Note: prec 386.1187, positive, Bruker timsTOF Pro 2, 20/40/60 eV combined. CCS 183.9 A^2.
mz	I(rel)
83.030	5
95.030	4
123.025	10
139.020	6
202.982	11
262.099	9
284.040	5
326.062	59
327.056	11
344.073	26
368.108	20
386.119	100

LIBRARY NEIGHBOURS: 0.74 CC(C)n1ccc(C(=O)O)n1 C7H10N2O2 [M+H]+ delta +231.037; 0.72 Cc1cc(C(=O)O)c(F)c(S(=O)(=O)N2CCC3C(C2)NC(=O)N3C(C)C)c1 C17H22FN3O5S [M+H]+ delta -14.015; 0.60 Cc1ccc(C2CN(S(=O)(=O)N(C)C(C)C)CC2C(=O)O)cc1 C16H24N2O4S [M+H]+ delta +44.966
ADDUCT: [M+H]+
CANDIDATE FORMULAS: C16H20FN3O5S (+1.7 ppm), C13H24ClF4NO3S (+3.3 ppm), C11H18ClF2N7O4 (+9.7 ppm); 133 CHNOPSFCl formulas within 10 ppm
FORMULA: C16H20FN3O5S
FRAGMENTS: 368.108 C16H19FN3O4S+; 344.073 C13H15FN3O5S+; 326.062 C13H13FN3O4S+
SMILES: CC(C)N1C(=O)NC2CN(S(=O)(=O)c3ccc(C(=O)O)cc3F)CCC21
